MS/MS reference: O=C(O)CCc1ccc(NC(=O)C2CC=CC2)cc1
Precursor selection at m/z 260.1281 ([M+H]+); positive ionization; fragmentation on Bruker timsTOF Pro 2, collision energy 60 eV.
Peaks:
strong (>30%): 77.039 91.054 106.065 118.065
medium (5-30%): 65.039 67.054 79.054 94.066 103.054 107.049 116.049 117.057 143.072
weak (<5%): 89.039 130.065
Collision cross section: 163.8
